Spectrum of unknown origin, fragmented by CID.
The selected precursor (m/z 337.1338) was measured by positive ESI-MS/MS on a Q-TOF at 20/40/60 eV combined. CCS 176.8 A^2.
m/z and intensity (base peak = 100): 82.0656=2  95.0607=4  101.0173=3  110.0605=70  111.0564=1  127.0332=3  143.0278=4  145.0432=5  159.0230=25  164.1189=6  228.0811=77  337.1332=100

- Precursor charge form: [M+H]+
- So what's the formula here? C15H20N4O3S
- Identify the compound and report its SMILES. Cc1ncccc1OC1CCN(S(=O)(=O)c2cn(C)c(C)n2)C1
